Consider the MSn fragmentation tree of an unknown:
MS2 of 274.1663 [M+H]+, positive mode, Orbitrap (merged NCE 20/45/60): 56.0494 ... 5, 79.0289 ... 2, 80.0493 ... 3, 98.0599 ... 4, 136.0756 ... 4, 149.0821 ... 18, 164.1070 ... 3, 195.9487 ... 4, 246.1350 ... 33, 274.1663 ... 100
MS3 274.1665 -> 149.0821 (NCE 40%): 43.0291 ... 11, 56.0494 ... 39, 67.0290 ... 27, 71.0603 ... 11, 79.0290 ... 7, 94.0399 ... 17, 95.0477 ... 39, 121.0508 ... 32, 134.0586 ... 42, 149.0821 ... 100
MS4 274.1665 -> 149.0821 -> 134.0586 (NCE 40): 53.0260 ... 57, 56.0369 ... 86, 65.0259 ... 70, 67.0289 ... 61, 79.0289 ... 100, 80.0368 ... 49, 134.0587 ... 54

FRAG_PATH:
C14H20N5O+ -(C7H11NO)-> C7H9N4+ -(CH3)-> C6H6N4+
Formula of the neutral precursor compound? C14H19N5O. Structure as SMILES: CCc1nnc2ccc(N3CCOC4(CCC4)C3)nn12.
